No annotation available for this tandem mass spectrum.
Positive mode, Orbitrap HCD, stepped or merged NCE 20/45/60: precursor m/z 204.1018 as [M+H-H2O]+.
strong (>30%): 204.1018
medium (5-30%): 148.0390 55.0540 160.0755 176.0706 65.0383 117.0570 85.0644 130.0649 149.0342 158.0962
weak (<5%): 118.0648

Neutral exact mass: 221.1052
Mass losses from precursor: C2H4 (ethylene) to 176.0706, C3H6O2 (C3H6O2 (methyl acetate or propionic acid)) to 130.0649
Chemical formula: C12H15NO3
Equivalents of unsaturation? 6
SMILES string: c1cc(C(=O)O)ccc1N1CCC(O)CC1
